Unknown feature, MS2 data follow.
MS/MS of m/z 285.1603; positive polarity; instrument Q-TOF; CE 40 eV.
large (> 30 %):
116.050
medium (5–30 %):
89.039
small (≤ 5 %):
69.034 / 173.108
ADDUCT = [M+H-2H2O]+
FORMULA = C17H24N2O4
SMILES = O=C(COCC1CCCO1)NC1CCCOC1c1ccncc1
